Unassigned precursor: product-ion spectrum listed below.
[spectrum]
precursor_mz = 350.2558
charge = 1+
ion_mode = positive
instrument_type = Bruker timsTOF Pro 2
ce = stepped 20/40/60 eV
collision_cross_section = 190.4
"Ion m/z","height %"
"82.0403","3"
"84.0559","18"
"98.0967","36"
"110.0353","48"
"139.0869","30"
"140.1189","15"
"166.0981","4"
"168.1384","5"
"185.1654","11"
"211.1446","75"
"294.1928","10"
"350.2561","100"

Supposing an [M+H]+ ion, M works out to 350.2558 - 1.0073 = 349.2485 Da.
12 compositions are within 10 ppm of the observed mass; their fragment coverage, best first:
C18H31N5O2 +2.1 ppm, 100%
C13H32ClN9 +4.6 ppm, 87%
C16H30F3N5 +9.1 ppm, 71%
The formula C18H31N5O2 best accounts for the observed fragments, at +2.1 ppm and RDBE 6.
With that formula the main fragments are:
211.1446 C11H19N2O2+, loss of C7H13N3
139.0869 C7H11N2O+, loss of C11H21N3O
110.0353 C4H4N3O+, loss of C14H28N2O
98.0967 C6H12N+, loss of C12H20N4O2
84.0559 C3H6N3+, loss of C15H26N2O2
Conclusion: 3-(1-tert-butyl-1H-pyrazol-5-yl)-1-{1-[(oxolan-3-yl)methyl]piperidin-4-yl}urea, C18H31N5O2, CC(C)(C)n1nccc1NC(=O)NC1CCN(CC2CCOC2)CC1.
